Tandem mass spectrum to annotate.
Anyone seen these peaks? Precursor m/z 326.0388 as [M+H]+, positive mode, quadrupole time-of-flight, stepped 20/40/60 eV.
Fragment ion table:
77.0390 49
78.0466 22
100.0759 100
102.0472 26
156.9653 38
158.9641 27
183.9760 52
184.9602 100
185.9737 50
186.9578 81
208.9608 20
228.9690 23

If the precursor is [M+H]+, then M = 326.0388 - 1.0073 = 325.0315 Da.
The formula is C14H16BrNO3 (+0.5 ppm, RDBE 7).
How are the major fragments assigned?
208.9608 C9H6BrO+, loss of C5H11NO2
183.9760 C7H7BrN+, loss of C7H10O3
156.9653 C6H6Br+, loss of C8H11NO3
102.0472 C8H6+, loss of C6H11BrNO3
100.0759 C5H10NO+, loss of C9H7BrO2
78.0466 C6H6+, loss of C8H11BrNO3
77.0390 C6H5+, loss of C8H12BrNO3; phenyl
Explained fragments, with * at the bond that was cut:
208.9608 *C(=O)CC(*)c1ccc(Br)cc1
183.9760 *NC(*)c1ccc(Br)cc1
156.9653 *c1ccc(Br)cc1
100.0759 *NC(=O)CCC=C
Match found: C14H16BrNO3 / C=CCCC(=O)NC(CC(=O)O)c1ccc(Br)cc1
